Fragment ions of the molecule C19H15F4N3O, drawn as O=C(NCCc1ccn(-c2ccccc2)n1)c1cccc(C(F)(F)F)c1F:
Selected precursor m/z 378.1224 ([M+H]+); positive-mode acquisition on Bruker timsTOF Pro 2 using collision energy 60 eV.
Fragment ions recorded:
m_z: [77.039,91.055,117.058,118.065,144.082,163.017,171.092,191.012]
i: [15,24,13,13,13,81,35,100]
ann: ["C6H5+",null,null,null,null,"C7H3F4+","C11H11N2+","C8H3F4O+"]
